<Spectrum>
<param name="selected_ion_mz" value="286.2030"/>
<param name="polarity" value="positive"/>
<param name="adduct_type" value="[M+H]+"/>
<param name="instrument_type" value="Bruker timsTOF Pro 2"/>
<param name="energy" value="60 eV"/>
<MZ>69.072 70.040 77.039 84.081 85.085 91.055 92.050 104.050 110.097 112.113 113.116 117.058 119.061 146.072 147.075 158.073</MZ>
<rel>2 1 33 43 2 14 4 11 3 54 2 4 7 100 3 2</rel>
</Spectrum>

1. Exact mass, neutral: 285.1953
2. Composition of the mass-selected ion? C16H24N5+
3. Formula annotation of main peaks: 146.072 C8H8N3+; 112.113 C7H14N+; 92.050 C6H6N+; 84.081 C5H10N+; 77.039 C6H5+
4. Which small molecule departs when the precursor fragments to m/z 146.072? C8H16N2
5. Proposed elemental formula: C16H23N5
6. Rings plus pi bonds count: 8
7. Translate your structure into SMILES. c1ccccc1-n1cnnc1CNC1CCN(C)C(C)C1
